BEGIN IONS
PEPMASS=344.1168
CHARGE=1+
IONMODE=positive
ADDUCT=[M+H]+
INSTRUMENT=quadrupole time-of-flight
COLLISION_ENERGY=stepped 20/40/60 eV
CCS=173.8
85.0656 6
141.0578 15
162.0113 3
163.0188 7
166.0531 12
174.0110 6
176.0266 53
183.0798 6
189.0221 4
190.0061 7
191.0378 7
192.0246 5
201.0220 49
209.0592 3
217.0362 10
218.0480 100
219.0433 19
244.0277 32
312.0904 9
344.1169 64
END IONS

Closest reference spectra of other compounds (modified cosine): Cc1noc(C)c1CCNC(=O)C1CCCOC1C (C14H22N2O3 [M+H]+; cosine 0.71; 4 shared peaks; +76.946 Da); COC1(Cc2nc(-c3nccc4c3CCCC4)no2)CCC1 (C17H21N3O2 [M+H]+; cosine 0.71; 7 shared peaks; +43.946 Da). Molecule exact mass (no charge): 343.1088. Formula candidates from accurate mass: C18H18ClN3O2 (+2.2 ppm), C13H24ClFNO4P (-5.9 ppm), C13H20F3NO4S (+8.8 ppm); 68 CHNOPSFCl formulas within 10 ppm. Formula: C18H18ClN3O2. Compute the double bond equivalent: 11. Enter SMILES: COCC1(Cc2nc(Cc3ccc(Cl)c4cccnc34)no2)CC1. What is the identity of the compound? 5-chloro-8-[(5-{[1-(methoxymethyl)cyclopropyl]methyl}-1,2,4-oxadiazol-3-yl)methyl]quinoline.
